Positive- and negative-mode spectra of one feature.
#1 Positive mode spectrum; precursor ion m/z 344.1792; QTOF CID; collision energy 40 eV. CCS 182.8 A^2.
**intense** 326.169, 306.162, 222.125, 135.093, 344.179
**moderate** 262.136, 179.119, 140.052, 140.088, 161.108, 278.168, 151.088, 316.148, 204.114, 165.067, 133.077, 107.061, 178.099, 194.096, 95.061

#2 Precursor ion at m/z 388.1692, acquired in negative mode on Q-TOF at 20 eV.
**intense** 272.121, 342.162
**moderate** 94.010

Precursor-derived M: 343.1719 from 344.1792 as [M+H]+, 343.1710 from 388.1692 as [M+HCOO]-.
FORMULA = C16H23F2N3O3
FRAGMENTS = from the [M+H]+ precursor, 326.169 C16H22F2N3O2+, 316.148 C14H20F2N3O3+, 262.136 C14H17FN3O+
NAME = 2,2-difluoro-2-(1-hydroxycyclobutyl)-1-{4-[1-(2-hydroxyethyl)-1H-pyrazol-5-yl]piperidin-1-yl}ethan-1-one
SMILES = C1CC(c2ccnn2CCO)CCN1C(=O)C(F)(F)C1(O)CCC1
